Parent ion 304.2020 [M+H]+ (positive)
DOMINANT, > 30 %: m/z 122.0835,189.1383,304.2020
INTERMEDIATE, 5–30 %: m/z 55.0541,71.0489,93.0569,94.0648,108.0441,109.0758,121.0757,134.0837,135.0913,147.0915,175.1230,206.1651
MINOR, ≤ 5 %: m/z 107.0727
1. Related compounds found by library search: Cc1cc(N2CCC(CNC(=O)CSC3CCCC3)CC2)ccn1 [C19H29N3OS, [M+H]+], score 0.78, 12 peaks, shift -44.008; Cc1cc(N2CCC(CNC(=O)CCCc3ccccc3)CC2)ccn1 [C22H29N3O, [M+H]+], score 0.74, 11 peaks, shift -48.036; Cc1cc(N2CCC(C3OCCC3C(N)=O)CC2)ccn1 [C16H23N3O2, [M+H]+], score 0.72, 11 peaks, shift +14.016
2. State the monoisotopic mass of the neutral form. 303.1947
3. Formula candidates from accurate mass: C17H25N3O2 (+0.2 ppm), C10H25N9S (-2.1 ppm), C14H26FN3O3 (-3.6 ppm), C12H25F4N3O (+4.4 ppm); 5 CHNOPSFCl formulas within 5 ppm
4. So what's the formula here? C17H25N3O2
5. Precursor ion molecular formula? C17H26N3O2+
6. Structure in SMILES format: Cc1cc(N2CCC(CNC(=O)C3CCOC3)CC2)ccn1
7. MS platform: Orbitrap ID-X
8. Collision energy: NCE 60
